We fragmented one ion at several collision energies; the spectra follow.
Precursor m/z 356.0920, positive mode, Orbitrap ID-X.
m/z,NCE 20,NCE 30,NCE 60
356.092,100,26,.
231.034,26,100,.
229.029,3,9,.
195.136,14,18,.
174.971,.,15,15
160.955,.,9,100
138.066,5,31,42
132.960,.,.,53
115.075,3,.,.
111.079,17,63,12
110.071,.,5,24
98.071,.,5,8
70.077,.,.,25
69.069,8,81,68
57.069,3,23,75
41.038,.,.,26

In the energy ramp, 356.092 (C16H20Cl2N3O2+) starts as the base peak and 160.955 (C6H3Cl2O+) ends as it.
adduct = [M+H]+
fragments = 231.034 C11H13Cl2O+, 195.136 C10H17N3O+, 174.971 C7H5Cl2O+, 160.955 C6H3Cl2O+, 138.066 C6H8N3O+, 132.960 C5H3Cl2+, 111.079 C5H9N3+, 110.071 C5H8N3+
formula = C16H19Cl2N3O2
smiles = Cc1nc(C)n(C(Oc2ccc(Cl)cc2Cl)C(=O)C(C)(C)C)n1
name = 1-(2,4-dichlorophenoxy)-1-(3,5-dimethyl-1H-1,2,4-triazol-1-yl)-3,3-dimethyl-2-butanone
